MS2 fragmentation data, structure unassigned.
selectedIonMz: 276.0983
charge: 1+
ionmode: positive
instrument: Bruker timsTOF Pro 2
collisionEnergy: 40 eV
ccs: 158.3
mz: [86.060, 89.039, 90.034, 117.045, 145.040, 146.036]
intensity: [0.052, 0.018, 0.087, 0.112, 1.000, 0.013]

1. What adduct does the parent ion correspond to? [M+H]+
2. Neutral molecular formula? C13H13N3O4
3. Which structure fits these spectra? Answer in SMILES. O=C(O)C1COCCN1C(=O)c1n[nH]c2ccccc12
4. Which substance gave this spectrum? 4-(1H-indazole-3-carbonyl)morpholine-3-carboxylic acid
